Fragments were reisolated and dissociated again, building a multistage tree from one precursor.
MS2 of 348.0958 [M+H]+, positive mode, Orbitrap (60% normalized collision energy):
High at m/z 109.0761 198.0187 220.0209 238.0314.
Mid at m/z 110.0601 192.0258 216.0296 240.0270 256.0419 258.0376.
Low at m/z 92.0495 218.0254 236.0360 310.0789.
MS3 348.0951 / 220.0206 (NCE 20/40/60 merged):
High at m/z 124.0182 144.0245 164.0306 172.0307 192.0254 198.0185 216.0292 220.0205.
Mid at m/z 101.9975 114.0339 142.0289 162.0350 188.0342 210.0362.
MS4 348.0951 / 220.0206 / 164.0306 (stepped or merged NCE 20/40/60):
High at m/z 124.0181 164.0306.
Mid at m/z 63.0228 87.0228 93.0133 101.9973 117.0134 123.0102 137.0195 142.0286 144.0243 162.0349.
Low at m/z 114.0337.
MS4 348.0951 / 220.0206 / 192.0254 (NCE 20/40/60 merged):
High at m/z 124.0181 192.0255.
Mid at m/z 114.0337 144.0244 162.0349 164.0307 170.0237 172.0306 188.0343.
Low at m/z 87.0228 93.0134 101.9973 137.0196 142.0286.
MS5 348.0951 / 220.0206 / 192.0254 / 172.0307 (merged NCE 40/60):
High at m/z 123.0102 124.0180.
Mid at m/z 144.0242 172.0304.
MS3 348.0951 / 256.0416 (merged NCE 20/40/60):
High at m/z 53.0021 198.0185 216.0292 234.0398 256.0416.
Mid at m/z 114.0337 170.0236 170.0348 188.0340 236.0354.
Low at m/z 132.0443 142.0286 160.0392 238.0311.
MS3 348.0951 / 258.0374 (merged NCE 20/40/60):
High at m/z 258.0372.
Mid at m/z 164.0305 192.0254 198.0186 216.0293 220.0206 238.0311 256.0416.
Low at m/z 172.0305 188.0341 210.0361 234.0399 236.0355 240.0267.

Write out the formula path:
C17H13F3N3O2+, minus C6H9FN2 gives C11H4F2NO2+, minus C2O2 gives C9H4F2N+
C17H13F3N3O2+, minus C6H9FN2 gives C11H4F2NO2+, minus CO gives C10H4F2NO+
Empirical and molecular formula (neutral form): C17H12F3N3O2. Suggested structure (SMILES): Cc1ccnc(NC(=O)c2c[nH]c3c(C(F)(F)F)cccc3c2=O)c1.
